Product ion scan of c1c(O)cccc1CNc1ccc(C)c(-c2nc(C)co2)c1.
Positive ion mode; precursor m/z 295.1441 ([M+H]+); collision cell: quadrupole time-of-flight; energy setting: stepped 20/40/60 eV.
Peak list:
DOMINANT (above 30% of base peak) | 107.050 / 295.145
INTERMEDIATE (5-30%) | 77.039 / 79.054 / 160.079 / 161.083 / 187.087 / 188.095
Collision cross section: 166.2
